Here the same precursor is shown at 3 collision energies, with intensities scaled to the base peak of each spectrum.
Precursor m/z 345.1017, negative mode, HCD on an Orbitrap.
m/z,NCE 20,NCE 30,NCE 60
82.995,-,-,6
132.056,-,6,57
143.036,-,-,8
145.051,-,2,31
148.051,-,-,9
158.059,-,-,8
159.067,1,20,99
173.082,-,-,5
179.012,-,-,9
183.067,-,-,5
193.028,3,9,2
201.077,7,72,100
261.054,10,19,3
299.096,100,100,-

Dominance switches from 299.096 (C15H15N4OS-) to 201.077 (C10H9N4O-) across the collision energy range.
Q: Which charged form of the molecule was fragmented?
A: [M+HCOO]-
Q: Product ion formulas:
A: 299.096 C15H15N4OS-; 201.077 C10H9N4O-; 159.067 C8H7N4-; 145.051 C7H5N4-; 132.056 C7H6N3-
Q: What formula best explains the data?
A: C15H16N4OS
Q: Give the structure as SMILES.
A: CC(O)(CNc1ncnc2cnccc12)Cc1ccsc1
